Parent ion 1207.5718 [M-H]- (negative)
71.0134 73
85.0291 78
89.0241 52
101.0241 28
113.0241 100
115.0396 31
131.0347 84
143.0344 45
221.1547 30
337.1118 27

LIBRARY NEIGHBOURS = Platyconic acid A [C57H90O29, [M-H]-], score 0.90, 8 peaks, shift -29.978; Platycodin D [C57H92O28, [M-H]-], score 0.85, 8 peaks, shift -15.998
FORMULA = C57H92O27
CLASS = Lipids and lipid-like molecules > Prenol lipids > Terpene glycosides
NP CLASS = Terpenoids; Triterpenoids; Oleanane triterpenoids
NAME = Butyroside A
SMILES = CC1OC(OC2C(OC(=O)C34CCC(C)(C)CC3C3=CCC5C6(C)CC(O)C(OC7OC(CO)C(O)C(O)C7O)C(C)(CO)C6C(O)CC5(C)C3(C)CC4)OCC(O)C2O)C(O)C(O)C1OC1OCC(O)C(OC2OCC(O)(CO)C2O)C1O
REPORTED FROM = Diploknema butyracea, Argania spinosa
INSTRUMENT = Orbitrap ID-X
COLLISION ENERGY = NCE 20/30/45/60 merged
